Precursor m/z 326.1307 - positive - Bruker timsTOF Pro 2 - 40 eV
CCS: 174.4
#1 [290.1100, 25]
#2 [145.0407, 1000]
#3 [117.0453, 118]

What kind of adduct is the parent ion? [M+H]+
Computed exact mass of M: 325.1227
So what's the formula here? C18H16FN3O2
Substructure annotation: amide; alcohol; benzene ring; pyrrolidine; imidazole; aryl fluoride
Molecular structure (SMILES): O=C(c1cccc2[nH]cnc12)N1CC(O)CC1c1ccc(F)cc1
